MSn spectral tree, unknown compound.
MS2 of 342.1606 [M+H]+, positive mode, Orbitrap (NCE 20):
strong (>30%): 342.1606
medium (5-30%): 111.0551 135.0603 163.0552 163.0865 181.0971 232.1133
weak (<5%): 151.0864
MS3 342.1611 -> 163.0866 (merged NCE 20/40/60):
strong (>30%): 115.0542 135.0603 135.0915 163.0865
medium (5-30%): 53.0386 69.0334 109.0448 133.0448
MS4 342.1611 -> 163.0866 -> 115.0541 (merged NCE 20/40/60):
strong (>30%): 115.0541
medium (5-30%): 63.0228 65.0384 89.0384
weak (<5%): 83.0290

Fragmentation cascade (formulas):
C19H21FN3O2+ -(C10H10FNO)-> C9H11N2O+ -(H4N2O)-> C9H7+
Molecular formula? C19H20FN3O2. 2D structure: Cc1ccc(=O)n(CC2CN(C(=O)C3(c4ccc(F)cc4)CC3)C2)n1.
